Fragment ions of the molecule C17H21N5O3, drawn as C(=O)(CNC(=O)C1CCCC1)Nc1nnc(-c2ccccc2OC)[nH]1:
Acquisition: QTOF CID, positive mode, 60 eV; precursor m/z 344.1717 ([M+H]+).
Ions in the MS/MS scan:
176.0700 <100>
191.0936 <31> C9H11N4O+
69.0700 <25> C5H9+
120.0451 <15> C7H6NO+
148.0716 <13>
134.0599 <4> C8H8NO+
188.0688 <4>
97.0650 <3> C6H9O+
147.0560 <3>
133.0525 <2>
